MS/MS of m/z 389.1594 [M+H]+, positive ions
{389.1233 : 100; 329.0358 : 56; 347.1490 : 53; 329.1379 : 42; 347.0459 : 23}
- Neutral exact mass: 388.1522
- Which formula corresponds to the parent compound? C21H24O7
- Which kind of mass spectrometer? Orbitrap ID-X
- CE: NCE 20%
